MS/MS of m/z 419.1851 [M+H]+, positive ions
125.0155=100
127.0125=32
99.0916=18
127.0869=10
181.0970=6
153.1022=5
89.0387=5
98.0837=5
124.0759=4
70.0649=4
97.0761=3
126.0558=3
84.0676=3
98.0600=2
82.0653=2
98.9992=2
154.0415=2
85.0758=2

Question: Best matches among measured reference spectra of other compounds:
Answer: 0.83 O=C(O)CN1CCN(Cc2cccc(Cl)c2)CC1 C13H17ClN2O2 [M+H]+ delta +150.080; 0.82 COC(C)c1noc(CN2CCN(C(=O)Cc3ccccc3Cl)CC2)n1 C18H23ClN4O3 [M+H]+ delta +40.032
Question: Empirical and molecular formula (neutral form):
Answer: C21H27ClN4O3
Question: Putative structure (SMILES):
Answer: O=C(CN1CCN(C(=O)C2CC(=O)N(Cc3ccccc3Cl)C2)CC1)NC1CC1
Question: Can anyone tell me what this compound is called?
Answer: 2-(4-{1-[(2-chlorophenyl)methyl]-5-oxopyrrolidine-3-carbonyl}piperazin-1-yl)-N-cyclopropylacetamide
Question: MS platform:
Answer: Bruker timsTOF Pro 2
Question: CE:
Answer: 60 eV
Question: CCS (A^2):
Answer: 196.1
